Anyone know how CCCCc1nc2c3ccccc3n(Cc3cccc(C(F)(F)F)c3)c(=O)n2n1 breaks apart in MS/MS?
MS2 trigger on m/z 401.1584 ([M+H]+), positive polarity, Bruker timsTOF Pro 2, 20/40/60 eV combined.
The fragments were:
w (below 5%): 139.036. m (5-30%): 109.045. s (above 30% of base peak): 159.042; 401.159.
Collision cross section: 195.4
